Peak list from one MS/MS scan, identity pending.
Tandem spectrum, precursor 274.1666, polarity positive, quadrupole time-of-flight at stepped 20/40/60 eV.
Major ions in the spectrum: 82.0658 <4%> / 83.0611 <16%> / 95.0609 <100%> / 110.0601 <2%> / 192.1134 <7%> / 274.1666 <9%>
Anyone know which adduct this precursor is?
[M+H]+
Molecular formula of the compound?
C14H19N5O
Functional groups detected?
tertiary amine, pyrrolidine, imidazole
What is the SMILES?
Cn1cncc1CN1CCC(c2nc(C3CC3)no2)C1
